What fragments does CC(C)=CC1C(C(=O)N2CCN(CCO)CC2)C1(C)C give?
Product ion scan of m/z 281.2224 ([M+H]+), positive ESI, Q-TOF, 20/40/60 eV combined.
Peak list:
# m/z	intensidad	asignación
79.0545	20	C6H7+
81.0700	65	C6H9+
109.0648	15	C7H9O+
113.1079	15	C6H13N2+
123.1173	100	C9H15+
131.1181	97	C6H15N2O+
151.1120	75	C10H15O+
281.2230	54	C16H29N2O2+
Ion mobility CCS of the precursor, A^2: 179.8
